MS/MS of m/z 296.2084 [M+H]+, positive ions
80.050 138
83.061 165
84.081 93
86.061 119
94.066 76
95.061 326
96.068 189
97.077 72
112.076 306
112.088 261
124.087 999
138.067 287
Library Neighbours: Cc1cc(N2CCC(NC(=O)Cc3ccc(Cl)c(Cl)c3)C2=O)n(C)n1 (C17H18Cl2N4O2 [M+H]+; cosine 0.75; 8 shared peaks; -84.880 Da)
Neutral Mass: 295.2008
Formula: C14H25N5O2
Precursor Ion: C14H26N5O2+
Fragments: 124.087 C6H10N3+, 112.076 C6H10NO+, 95.061 C5H7N2+
Rdbe: 5
Smiles: Cc1cc(NC(=O)CN2CCOC(CN(C)C)C2)n(C)n1
Instrument: Bruker timsTOF Pro 2
Collision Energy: 60 eV
Ccs: 173.0
